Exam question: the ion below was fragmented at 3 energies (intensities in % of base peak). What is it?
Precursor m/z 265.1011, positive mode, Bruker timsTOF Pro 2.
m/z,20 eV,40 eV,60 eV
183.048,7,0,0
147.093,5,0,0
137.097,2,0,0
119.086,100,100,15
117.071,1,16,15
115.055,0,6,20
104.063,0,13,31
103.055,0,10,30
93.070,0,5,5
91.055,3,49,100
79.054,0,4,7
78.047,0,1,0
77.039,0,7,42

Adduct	[M+H]+
Fragments	119.086 C9H11+, 117.071 C9H9+, 104.063 C8H8+, 103.055 C8H7+, 77.039 C6H5+
Formula	C13H16N2O2S
Smiles	Cc1cc(C)c(S(=O)(=O)n2ccc(C)n2)c(C)c1
